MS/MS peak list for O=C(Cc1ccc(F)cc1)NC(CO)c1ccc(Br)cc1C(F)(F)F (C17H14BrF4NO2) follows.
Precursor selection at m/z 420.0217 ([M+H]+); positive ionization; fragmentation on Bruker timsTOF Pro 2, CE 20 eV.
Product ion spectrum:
(109.0455 0.09);
(225.9670 0.07);
(245.9725 0.06) [C9H7BrF2N+];
(265.9790 1.00) [C9H8BrF3N+];
(361.9975 0.02) [C17H11BrF2NO+];
(382.0044 0.02) [C17H12BrF3NO+];
(402.0114 0.62) [C17H13BrF4NO+];
(420.0232 0.02) [C17H15BrF4NO2+]
